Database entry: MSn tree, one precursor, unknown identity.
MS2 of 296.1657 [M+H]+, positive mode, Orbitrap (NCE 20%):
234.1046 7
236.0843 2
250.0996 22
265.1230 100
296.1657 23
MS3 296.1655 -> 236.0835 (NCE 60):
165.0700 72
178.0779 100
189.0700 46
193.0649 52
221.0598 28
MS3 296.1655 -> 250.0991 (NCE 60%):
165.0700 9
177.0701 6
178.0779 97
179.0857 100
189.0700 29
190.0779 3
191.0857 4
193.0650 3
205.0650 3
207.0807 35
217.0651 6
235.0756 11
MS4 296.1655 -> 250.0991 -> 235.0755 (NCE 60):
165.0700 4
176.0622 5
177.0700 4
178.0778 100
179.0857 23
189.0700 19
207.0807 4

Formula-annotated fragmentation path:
C19H22NO2+ -(C3H10N)-> C16H12O2+
C19H22NO2+ -(C2H8N)-> C17H14O2+ -(CH3)-> C16H11O2+
Formula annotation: C19H21NO2. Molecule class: Aporphines. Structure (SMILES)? COc1cc2c3c(c1OC)-c1ccccc1CC3N(C)CC2. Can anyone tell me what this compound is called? Nuciferine. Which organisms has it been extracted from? Nelumbo nucifera, Colubrina faralaotra, Liriodendron tulipifera, Ziziphus jujuba and others.
